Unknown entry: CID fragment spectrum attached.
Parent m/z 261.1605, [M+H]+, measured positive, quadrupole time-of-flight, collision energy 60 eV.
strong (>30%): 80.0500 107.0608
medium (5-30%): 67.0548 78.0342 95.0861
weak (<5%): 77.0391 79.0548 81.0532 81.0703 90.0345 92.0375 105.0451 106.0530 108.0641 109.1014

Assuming [M+H]+, what neutral mass results? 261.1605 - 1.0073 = 260.1532 Da.
Considering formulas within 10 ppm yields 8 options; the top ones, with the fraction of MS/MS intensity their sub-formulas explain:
C8H20N8S +0.2 ppm, 94%
C12H21FN2O3 -1.5 ppm, 68%
C15H20N2O2 +2.9 ppm, 97%
C10H21ClN6 +6.2 ppm, 62%
C8H17FN8O +8.8 ppm, 96%
Parsimony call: C15H20N2O2 (+2.9 ppm, RDBE 7) beats C8H17FN8O, which covers the fragments equally but needs more heteroatom kinds.
Fragment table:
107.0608 C6H7N2+, loss of C9H14O2
95.0861 C7H11+, loss of C8H10N2O2
92.0375 C5H4N2+, loss of C10H17O2
90.0345 C6H4N+, loss of C9H17NO2
80.0500 C5H6N+, loss of C10H15NO2
78.0342 C5H4N+, loss of C10H17NO2
67.0548 C5H7+, loss of C10H14N2O2
Give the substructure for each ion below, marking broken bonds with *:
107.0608 *Cc1cccnc1N*
95.0861 *C1CC2CCC1C2
92.0375 *Nc1ncccc1*
90.0345 *Cc1cccnc1*
The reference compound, OCc1cccnc1NC(=O)CC1CC2CCC1C2, has the formula C15H20N2O2.
